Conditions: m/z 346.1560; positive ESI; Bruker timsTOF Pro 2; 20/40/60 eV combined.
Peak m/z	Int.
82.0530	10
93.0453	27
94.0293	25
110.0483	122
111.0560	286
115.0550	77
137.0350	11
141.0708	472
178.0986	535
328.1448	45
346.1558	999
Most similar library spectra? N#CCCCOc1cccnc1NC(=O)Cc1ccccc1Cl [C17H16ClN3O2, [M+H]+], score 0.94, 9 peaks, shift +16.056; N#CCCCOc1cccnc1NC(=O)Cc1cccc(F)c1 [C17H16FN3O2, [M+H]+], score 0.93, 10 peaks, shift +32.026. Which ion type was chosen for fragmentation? [M+H]+. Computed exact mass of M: 345.1477. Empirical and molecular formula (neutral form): C21H19N3O2. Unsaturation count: 14. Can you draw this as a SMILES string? N#CCCCOc1cccnc1NC(=O)Cc1cccc2ccccc12.
